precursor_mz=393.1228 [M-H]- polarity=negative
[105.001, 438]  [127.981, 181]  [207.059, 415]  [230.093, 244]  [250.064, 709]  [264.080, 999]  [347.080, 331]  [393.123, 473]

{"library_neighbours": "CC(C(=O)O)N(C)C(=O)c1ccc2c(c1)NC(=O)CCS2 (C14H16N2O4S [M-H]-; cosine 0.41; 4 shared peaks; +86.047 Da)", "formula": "C17H22N4O5S", "fragments": "347.080 C15H15N4O4S-, 264.080 C12H14N3O2S-, 250.064 C11H12N3O2S-", "rdbe": "9", "smiles": "CCOC(=O)CNC(=O)CSc1c(CC)cnc2c1c(=O)n(C)c(=O)n2C", "instrument": "Orbitrap ID-X", "collision_energy": "NCE 20"}
